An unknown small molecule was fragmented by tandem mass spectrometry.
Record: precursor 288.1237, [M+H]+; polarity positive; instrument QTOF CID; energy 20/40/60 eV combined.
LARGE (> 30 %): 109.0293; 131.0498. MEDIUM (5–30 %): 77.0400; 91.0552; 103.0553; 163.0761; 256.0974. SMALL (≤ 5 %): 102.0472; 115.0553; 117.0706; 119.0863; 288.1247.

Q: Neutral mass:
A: 287.1158
Q: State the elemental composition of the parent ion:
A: C16H18NO4+
Q: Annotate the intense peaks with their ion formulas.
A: 131.0498 C9H7O+, 109.0293 C6H5O2+, 103.0553 C8H7+
Q: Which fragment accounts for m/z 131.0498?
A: C9H7O+
Q: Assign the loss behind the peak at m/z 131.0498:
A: C7H11NO3
Q: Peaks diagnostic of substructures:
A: 91.0552 = benzyl/tropylium, 77.0400 = phenyl
Q: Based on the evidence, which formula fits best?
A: C16H17NO4
Q: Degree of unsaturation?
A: 9
Q: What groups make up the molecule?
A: ester; amide; methoxy; benzene ring; furan
Q: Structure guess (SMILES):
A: COC(=O)c1ccc(CCNC(=O)c2occc2C)cc1
